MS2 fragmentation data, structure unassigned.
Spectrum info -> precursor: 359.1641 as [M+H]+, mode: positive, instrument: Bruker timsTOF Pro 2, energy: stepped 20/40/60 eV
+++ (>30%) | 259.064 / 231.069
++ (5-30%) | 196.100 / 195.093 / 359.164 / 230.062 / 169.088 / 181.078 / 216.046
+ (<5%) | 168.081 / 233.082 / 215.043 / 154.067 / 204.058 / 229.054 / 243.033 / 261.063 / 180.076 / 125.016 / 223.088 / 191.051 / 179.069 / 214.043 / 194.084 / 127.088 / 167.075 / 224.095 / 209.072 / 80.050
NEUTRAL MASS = 358.1560
PRECURSOR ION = C19H24ClN4O+
FRAGMENTS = 259.064 C14H12ClN2O+; 231.069 C13H12ClN2+; 229.054 C13H10ClN2+; 196.100 C13H12N2+
FORMULA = C19H23ClN4O
GROUPS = amide, primary amine, benzene ring, pyrrolidine, pyrazole, aryl chloride
NAME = 1-{1-[1-(3-chloro-4-methylphenyl)-5-cyclopropyl-1H-pyrazole-4-carbonyl]pyrrolidin-3-yl}methanamine
SMILES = NCC1CCN(C(=O)c2cnn(-c3ccc(C)c(Cl)c3)c2C2CC2)C1
